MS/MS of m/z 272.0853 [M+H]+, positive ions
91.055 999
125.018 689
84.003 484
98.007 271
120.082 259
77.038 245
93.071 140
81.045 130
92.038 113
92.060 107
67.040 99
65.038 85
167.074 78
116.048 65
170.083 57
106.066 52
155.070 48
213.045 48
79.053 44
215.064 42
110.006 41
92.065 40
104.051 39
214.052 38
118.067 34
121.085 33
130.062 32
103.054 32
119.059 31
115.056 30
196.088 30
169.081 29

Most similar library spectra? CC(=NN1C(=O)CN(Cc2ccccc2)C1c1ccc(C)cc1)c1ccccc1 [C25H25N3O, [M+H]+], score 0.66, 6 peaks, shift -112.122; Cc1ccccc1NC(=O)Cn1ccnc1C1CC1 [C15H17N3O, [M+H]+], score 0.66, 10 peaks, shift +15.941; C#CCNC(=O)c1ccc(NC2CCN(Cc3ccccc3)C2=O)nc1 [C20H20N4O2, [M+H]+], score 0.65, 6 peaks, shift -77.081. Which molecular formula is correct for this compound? C14H13N3OS. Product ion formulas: 125.018 C5H5N2S+, 120.082 C8H10N+, 91.055 C7H7+, 84.003 C4H4S+, 77.038 C6H5+. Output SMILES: Cc1ccc(NCc2nc(-c3cccs3)no2)cc1. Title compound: 4-methyl-N-{[3-(thiophen-2-yl)-1,2,4-oxadiazol-5-yl]methyl}aniline. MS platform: Bruker timsTOF Pro 2. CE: 60 eV. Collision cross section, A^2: 158.9.
